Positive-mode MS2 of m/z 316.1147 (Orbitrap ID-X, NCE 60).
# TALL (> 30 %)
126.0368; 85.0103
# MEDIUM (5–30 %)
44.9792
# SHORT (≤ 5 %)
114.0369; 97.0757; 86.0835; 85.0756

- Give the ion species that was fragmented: [M+H]+
- What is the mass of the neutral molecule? 315.1075
- Precursor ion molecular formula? C13H22N3O2S2+
- Formula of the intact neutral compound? C13H21N3O2S2
- What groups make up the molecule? tertiary amine; sulfonamide; piperazine; thiazole
- Structure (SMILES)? Cc1nc(C)c(CN2CCN(S(=O)(=O)C3CC3)CC2)s1
